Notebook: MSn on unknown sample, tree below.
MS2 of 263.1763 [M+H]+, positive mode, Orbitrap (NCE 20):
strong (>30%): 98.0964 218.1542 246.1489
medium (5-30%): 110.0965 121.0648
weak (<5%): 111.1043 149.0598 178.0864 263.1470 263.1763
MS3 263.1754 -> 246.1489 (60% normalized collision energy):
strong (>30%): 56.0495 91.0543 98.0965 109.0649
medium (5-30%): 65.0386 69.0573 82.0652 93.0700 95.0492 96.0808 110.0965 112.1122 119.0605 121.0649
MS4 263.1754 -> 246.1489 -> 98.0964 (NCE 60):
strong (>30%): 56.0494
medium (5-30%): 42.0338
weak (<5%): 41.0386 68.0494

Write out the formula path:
C15H23N2O2+ -(H3N)-> C15H20NO2+ -(C9H8O2)-> C6H12N+
{"formula": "C15H22N2O2", "smiles": "CC1CCN(C(=O)COc2cccc(CN)c2)CC1"}
